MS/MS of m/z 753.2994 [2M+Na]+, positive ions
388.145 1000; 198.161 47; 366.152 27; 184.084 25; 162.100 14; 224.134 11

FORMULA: C21H20FN3O2
SMILES: Cn1c(CNC(=O)C2CC23CCOc2ccc(F)cc23)nc2ccccc21
INSTRUMENT: Bruker timsTOF Pro 2
COLLISION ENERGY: stepped 20/40/60 eV
CCS: 264.5
